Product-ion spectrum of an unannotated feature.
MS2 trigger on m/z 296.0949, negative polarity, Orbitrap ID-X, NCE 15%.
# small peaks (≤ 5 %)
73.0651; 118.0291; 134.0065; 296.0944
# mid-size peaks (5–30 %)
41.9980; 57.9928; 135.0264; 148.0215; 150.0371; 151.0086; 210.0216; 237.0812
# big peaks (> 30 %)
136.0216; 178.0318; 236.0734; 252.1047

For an [M-H]- ion, the uncharged species has mass 296.0949 + 1.0073 = 297.1022 Da.
17 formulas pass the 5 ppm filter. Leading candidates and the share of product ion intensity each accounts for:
C8H20N5O3PS -0.9 ppm, 68%
C9H20ClN5O2S -1.5 ppm, 51%
C14H19NO4S -4.4 ppm, 99%
Result: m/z 148.0215 explained (C8H6NS-, C14H19NO4S); not explained (C8H20N5O3PS).
Fragment-based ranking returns C14H19NO4S; error = -4.4 ppm, RDBE = 6.
Proposed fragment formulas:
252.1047 C13H18NO2S-, loss of carbon dioxide (CO2)
237.0812 C12H15NO2S-, loss of C2H3O2
236.0734 C12H14NO2S-, loss of C2H4O2
210.0216 C9H8NO3S-, loss of C5H10O
178.0318 C9H8NOS-, loss of C5H10O3
150.0371 C8H8NS-, loss of C6H10O4
148.0215 C8H6NS-, loss of C6H12O4
136.0216 C7H6NS-, loss of C7H12O4
41.9980 CNO-, loss of C13H18O3S; cyanate
Substructure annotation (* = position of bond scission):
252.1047 *C(NC(=O)OC(C)(C)C)c1ccc(SC)cc1
210.0216 *Sc1ccc(C(NC(*)=O)C(=O)O)cc1
150.0371 *NC(*)c1ccc(SC)cc1
148.0215 *NC(*)c1ccc(SC)cc1
All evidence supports C14H19NO4S with the connectivity CSc1ccc(C(NC(=O)OC(C)(C)C)C(=O)O)cc1.
